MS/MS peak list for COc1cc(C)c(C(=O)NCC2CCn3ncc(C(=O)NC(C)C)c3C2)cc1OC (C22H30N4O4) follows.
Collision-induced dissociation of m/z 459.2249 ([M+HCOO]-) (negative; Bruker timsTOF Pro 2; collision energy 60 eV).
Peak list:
x = { 117.045, 121.029, 131.061, 133.077, 136.052, 163.028, 164.048, 177.043, 178.051, 192.065, 194.083, 218.130 };
h = { 5, 15, 16, 100, 27, 8, 6, 30, 18, 23, 5, 56 };
assignment = ["C7H5N2-", "", "C8H7N2-", "C8H9N2-", "C6H6N3O-", "", "", "", "C9H8NO3-", "C10H10NO3-", "C10H12NO3-", "C12H16N3O-"]
CCS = 212.0
